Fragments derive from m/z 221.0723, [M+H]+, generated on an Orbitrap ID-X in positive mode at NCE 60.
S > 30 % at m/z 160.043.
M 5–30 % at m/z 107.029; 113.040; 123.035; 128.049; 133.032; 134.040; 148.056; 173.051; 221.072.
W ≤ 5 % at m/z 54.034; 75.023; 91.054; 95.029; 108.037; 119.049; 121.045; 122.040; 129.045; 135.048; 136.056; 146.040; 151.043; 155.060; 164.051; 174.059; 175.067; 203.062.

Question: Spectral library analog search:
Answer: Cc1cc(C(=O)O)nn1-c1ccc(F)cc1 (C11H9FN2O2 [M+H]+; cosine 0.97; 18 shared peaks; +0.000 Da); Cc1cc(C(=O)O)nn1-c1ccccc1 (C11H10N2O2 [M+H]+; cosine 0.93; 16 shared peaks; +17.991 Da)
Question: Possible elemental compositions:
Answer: C11H9FN2O2 (+1.0 ppm), C12H13O2P (-1.3 ppm), C6H12F4N2S (-3.2 ppm), C8H13ClF4 (+3.8 ppm), C8H10F2N2O3 (-4.2 ppm); 7 CHNOPSFCl formulas within 5 ppm
Question: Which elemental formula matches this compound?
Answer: C11H9FN2O2
Question: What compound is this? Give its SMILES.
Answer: Cc1cc(C(=O)O)nn1-c1cccc(F)c1
